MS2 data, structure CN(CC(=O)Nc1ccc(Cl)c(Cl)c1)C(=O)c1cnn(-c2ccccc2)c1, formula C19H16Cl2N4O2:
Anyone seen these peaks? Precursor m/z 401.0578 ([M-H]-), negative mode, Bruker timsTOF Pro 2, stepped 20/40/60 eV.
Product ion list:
121.0409:293[C6H5N2O-] 143.0615:548[C9H7N2-] 159.9723:971[C6H4Cl2N-] 214.0976:114[C12H12N3O-] 225.0553:335 231.0103:788[C9H9Cl2N2O-] 240.0780:647[C13H10N3O2-] 401.0575:999[C19H15Cl2N4O2-]
CCS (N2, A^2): 191.7
